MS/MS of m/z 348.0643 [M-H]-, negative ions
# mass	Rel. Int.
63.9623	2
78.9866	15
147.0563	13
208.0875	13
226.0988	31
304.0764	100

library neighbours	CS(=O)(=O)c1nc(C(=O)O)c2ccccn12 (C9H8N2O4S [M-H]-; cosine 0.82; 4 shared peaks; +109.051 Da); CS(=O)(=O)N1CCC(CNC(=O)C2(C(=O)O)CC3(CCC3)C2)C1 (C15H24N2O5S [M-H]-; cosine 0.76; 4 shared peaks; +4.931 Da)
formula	C15H15N3O5S
fragments	304.0764 C14H14N3O3S-, 226.0988 C13H12N3O-, 208.0875 C13H10N3-, 147.0563 C8H7N2O-, 78.9866 CH3O2S-
smiles	Cc1ccc(NS(C)(=O)=O)c(NC(=O)c2cccc(C(=O)O)n2)c1
instrument	Bruker timsTOF Pro 2
collision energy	20/40/60 eV combined
ccs	176.3
